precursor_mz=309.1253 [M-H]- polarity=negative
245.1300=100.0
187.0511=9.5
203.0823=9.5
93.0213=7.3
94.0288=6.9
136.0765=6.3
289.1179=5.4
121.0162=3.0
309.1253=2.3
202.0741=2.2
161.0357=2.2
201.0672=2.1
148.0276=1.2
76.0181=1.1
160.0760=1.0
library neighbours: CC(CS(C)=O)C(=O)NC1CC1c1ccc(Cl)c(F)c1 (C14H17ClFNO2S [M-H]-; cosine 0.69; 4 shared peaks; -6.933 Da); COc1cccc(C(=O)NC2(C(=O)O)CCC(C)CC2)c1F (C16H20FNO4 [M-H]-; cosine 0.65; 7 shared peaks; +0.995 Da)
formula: C15H19FN2O4
smiles: CC(C)Oc1ccc(C(=O)N2CC(F)CC2CC(=O)O)cn1
instrument: Bruker timsTOF Pro 2
collision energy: 20/40/60 eV combined
ccs: 201.1
